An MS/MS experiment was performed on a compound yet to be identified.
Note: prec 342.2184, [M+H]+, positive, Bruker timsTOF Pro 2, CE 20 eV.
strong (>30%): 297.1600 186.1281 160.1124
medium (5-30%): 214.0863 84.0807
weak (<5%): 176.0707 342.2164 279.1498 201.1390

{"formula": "C20H27N3O2", "groups": "amide, tertiary amine, aniline nitrogen, benzene ring, piperidine, furan", "smiles": "Cc1ccc(NC2CCN(C(=O)c3ccoc3)CC2)c(CN(C)C)c1"}
